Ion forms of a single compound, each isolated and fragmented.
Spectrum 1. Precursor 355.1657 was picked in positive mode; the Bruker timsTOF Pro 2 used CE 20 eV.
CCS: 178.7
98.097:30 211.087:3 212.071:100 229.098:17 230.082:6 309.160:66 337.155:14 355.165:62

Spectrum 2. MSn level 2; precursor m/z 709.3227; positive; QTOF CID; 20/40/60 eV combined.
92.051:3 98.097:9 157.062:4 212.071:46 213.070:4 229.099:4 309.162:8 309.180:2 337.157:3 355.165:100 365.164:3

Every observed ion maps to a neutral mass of 354.1584 from 355.1657 as [M+H]+; 354.1577 from 709.3227 as [2M+H]+.
formula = C20H22N2O4
fragments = from the [2M+H]+ precursor, 355.165 C20H23N2O4+, 229.099 C13H13N2O2+, 212.071 C13H10NO2+, 98.097 C6H12N+
smiles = O=C(NC1(C(=O)O)CCCCC1)c1cccc(OCc2cccnc2)c1
